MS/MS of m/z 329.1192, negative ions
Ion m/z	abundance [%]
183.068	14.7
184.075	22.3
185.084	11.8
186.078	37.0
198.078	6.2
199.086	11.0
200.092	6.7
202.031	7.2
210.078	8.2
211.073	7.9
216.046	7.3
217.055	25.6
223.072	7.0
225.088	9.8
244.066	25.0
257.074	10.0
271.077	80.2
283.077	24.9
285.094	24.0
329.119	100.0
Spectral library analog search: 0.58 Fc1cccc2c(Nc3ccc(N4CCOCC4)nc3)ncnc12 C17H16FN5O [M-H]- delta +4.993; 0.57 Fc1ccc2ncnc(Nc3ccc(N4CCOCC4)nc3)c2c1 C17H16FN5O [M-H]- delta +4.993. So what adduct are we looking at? [M-H]-. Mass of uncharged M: 330.1263. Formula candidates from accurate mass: C15H18N6OS (+0.6 ppm), C10H13F3N10 (-3.6 ppm), C9H18ClF3N8 (-9.2 ppm); 62 CHNOPSFCl formulas within 10 ppm. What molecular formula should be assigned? C15H18N6OS. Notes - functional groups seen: morpholine, thiazole. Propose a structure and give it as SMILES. c1(N2CCOCC2)nc(-c2cc(C)n(-c3ncn[nH]3)c2C)cs1. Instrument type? Bruker timsTOF Pro 2. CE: 40 eV. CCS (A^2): 187.7.
